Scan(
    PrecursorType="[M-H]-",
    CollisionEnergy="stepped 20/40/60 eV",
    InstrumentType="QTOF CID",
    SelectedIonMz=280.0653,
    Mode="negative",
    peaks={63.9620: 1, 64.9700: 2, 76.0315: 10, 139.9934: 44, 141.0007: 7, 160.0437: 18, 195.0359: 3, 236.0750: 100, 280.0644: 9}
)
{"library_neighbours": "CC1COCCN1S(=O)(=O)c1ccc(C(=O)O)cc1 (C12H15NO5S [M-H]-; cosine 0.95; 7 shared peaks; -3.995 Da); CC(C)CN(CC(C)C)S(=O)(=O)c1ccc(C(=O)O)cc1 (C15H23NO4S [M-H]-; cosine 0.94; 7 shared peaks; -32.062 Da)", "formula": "C13H15NO4S", "fragments": "236.0750 C12H14NO2S-; 160.0437 C6H10NO2S-; 141.0007 C6H5O2S-; 139.9934 C6H4O2S-; 76.0315 C6H4-", "neutral_losses": "CO2 (carbon dioxide) to 236.0750", "groups": "carboxylic acid, sulfonamide, benzene ring", "smiles": "C=CCN(CC=C)S(=O)(=O)c1ccc(C(=O)O)cc1"}
